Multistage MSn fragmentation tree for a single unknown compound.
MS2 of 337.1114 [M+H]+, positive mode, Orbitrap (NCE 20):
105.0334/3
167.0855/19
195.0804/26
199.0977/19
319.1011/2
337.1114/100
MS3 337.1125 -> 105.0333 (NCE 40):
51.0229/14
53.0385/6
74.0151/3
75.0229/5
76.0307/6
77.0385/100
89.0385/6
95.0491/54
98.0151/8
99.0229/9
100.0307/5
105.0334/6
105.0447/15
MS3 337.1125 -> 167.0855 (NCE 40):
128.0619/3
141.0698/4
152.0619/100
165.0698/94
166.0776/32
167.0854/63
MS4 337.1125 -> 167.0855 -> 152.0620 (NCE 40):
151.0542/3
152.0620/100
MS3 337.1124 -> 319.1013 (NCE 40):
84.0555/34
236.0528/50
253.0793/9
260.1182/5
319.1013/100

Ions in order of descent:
C18H17N4OS+ -(C11H12N4S)-> C7H5O+
C18H17N4OS+ -(C5H6N4OS)-> C13H11+ -(CH3)-> C12H8+
C18H17N4OS+ -(H2O)-> C18H15N4S+
Question: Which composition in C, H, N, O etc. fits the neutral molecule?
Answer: C18H16N4OS
Question: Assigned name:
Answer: 2-[(4,6-diaminopyrimidin-2-yl)sulfanyl]-1,2-diphenylethanone
Question: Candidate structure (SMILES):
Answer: c1ccccc1C(=O)C(Sc1nc(N)cc(N)n1)c1ccccc1
